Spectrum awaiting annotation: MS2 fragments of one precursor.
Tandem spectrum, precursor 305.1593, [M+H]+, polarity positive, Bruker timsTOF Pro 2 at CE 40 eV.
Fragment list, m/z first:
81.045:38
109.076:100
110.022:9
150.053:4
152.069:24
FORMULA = C13H19F3N4O
SMILES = CCn1ccc(CNC(=O)C2CCN(CC(F)(F)F)C2)n1
